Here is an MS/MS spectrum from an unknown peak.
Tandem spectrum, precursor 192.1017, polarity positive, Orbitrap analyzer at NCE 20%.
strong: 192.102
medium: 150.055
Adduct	[M+H]+
Neutral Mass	191.0946
Precursor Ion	C11H14NO2+
Formula	C11H13NO2
Rdbe	6
Smiles	O=C(O)c1cccc(N2CCCC2)c1
